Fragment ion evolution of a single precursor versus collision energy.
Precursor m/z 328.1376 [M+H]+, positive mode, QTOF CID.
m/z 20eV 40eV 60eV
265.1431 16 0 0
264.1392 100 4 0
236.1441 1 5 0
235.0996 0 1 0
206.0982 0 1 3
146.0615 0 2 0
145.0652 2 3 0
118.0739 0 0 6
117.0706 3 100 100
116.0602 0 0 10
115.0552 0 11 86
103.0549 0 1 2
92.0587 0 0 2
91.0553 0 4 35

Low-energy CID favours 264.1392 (C18H18NO+), whereas high-energy CID favours 117.0706 (C9H9+).
1. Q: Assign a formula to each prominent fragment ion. 264.1392 C18H18NO+; 117.0706 C9H9+; 115.0552 C9H7+; 91.0553 C7H7+
2. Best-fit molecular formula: C19H21NO2S
3. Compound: N-[3-(methanesulfinylmethyl)-2-methylphenyl]-1-phenylcyclopropane-1-carboxamide
4. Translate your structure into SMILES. N(C(=O)C1(c2ccccc2)CC1)c1cccc(CS(C)=O)c1C
